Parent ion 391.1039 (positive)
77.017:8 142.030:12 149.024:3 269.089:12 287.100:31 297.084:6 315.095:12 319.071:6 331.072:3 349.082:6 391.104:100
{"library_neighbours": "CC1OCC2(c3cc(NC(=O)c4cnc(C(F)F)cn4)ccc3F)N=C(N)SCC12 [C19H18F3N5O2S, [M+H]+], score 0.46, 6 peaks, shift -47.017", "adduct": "[M+H]+", "formula": "C18H16F2N4O2S", "class": "Benzenoids > Benzene and substituted derivatives > Anilides", "smiles": "NC1=NC2(c3cc(NC(=O)c4ccc(F)cn4)ccc3F)COCC2CS1", "instrument": "Orbitrap ID-X", "collision_energy": "NCE 20%"}
